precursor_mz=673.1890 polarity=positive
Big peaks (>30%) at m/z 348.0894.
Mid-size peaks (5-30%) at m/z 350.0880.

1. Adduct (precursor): [2M+Na]+
2. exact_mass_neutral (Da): 325.0997
3. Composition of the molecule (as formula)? C16H15N5OS
4. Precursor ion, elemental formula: C32H30N10NaO2S2+
5. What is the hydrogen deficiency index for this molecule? 12
6. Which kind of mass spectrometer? Bruker timsTOF Pro 2
7. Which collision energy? 20/40/60 eV combined
8. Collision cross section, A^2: 266.6
